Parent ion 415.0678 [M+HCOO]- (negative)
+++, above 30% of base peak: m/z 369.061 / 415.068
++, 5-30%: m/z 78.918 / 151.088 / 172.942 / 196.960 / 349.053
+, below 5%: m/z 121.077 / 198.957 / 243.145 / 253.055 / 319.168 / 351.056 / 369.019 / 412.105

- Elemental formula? C16H20BrFN2O2
- Assign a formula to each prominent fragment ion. 369.061 C16H19BrFN2O2-, 172.942 C6H3BrF-, 151.088 C8H11N2O-
- Tentative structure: N(C(=O)NC(C)c1ccc(Br)cc1F)C1CC12CCOCC2
- What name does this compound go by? 1-[(1S)-1-(4-bromo-2-fluorophenyl)ethyl]-3-{6-oxaspiro[2.5]octan-1-yl}urea
- Instrument: Bruker timsTOF Pro 2
- Which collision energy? stepped 20/40/60 eV
- Collision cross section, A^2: 188.9
